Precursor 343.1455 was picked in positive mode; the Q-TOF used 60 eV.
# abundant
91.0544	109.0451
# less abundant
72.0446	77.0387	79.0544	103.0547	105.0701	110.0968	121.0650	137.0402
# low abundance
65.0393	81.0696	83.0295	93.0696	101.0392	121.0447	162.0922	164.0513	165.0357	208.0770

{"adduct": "[M+H]+", "formula": "C19H19FN2O3", "groups": "amide; benzene ring; aryl fluoride", "smiles": "O=C(Cc1ccccc1)NCCNC(=O)C1Cc2cc(F)ccc2O1"}
